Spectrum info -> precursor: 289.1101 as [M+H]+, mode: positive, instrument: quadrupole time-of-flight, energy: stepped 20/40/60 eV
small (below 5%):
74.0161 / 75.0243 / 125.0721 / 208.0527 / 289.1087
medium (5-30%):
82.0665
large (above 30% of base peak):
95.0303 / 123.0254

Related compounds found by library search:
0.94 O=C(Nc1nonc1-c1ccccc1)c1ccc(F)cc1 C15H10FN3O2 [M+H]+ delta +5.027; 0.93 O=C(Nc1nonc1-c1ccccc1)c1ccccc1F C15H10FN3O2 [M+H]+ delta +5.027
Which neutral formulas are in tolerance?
C14H13FN4O2 (+2.0 ppm), C12H18FN2O3P (-3.8 ppm), C9H14ClFN8 (+4.9 ppm), C13H17FO6 (+6.6 ppm); 37 CHNOPSFCl formulas within 10 ppm
Formula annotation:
C14H13FN4O2
Known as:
N-(1-cyanobutan-2-yl)-5-(4-fluorophenyl)-1,2,4-oxadiazole-3-carboxamide
Structure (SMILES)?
CCC(CC#N)NC(=O)c1noc(-c2ccc(F)cc2)n1
